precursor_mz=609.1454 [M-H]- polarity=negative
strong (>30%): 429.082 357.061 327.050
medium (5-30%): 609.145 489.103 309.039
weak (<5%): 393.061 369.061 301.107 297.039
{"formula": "C27H30O16", "precursor_ion": "C27H29O16-", "smiles": "c1c(-c2cc(=O)c3c(O)cc(O)c(C4OC(CO)C(O)C(O)C4OC4OC(CO)C(O)C(O)C4O)c3o2)ccc(O)c1O", "name": "2''-O-beta-L-galactopyranosylorientin", "main_family": "Ranunculaceae", "instrument": "Orbitrap ID-X", "collision_energy": "NCE 30%"}
